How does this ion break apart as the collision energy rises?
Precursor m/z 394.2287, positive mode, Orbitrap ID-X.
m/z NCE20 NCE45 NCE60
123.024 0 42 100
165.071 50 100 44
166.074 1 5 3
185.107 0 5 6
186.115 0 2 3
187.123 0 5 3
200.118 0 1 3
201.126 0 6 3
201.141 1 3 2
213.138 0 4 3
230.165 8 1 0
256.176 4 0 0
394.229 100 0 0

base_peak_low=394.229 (C24H29FN3O+); base_peak_high=123.024 (C7H4FO+)
{"adduct": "[M+H]+", "fragments": "165.071 C10H10FO+, 123.024 C7H4FO+", "formula": "C24H28FN3O", "class": "Carbonyl compounds", "name": "lumateperone", "smiles": "CN1CCN2c3c(cccc31)C1CN(CCCC(=O)c3ccc(F)cc3)CCC12"}
